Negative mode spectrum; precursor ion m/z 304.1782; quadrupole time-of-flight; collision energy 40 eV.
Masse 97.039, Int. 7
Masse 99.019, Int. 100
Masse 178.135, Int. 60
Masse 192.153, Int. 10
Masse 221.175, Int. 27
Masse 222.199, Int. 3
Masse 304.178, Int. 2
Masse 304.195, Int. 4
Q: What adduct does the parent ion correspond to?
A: [M-H]-
Q: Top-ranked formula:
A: C15H23N5O2
Q: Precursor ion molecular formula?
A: C15H22N5O2-
Q: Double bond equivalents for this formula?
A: 7
Q: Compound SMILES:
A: CC(C)c1cc(NCCN2C(=O)CNC2=O)nc(C(C)C)n1
